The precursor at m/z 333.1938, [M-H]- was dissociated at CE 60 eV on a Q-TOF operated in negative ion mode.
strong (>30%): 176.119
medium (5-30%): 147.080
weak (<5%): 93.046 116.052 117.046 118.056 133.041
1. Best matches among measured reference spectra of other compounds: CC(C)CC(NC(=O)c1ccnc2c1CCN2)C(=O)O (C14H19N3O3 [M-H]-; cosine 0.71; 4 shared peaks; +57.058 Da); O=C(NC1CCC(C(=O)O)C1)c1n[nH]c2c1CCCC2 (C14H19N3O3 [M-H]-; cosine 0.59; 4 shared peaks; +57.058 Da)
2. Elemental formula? C17H26N4O3
3. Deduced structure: n1ccc(C(=O)NC(CC(C)C)C(=O)O)cc1N1CCN(C)CC1
